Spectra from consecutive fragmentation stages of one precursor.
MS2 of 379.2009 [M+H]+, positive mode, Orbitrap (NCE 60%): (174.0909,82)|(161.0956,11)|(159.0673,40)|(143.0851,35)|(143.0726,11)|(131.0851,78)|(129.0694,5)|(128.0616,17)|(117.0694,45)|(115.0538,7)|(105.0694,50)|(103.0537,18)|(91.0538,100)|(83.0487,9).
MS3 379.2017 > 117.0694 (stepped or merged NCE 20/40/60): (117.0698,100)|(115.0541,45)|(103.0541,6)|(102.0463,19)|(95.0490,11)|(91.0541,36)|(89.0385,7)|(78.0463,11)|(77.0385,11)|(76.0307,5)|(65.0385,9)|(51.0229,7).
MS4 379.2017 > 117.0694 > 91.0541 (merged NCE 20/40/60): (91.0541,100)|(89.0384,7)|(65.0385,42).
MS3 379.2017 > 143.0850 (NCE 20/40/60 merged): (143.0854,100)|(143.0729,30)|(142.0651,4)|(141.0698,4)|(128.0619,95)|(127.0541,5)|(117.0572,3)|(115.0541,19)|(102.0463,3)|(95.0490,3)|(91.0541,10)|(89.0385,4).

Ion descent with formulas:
C23H27N2O3+ -(C14H18N2O3)-> C9H9+ -(C2H2)-> C7H7+
C23H27N2O3+ -(C12H16N2O3)-> C11H11+
Which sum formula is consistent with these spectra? C23H26N2O3. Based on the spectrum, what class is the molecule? Organoheterocyclic compounds > Indoles and derivatives > Indoles. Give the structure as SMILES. COc1ccc2[nH]cc(CCNC(=O)C3(c4ccccc4)CCOCC3)c2c1. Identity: N-[2-(5-methoxy-1H-indol-3-yl)ethyl]-4-phenyltetrahydro-2H-pyran-4-carboxamide.
